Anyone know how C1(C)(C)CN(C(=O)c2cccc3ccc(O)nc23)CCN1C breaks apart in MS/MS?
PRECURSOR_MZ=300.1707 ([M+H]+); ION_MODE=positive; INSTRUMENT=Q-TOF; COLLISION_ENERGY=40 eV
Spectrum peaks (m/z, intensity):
(282.1608 0.02) [C17H20N3O+], (269.1300 0.04) [C16H17N2O2+], (229.0977 0.21) [C13H13N2O2+], (215.0821 0.03) [C12H11N2O2+], (172.0399 1.00) [C10H6NO2+], (171.0566 0.02) [C10H7N2O+], (144.0450 0.06) [C9H6NO+], (116.0505 0.13) [C8H6N+]
Ion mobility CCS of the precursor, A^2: 164.7
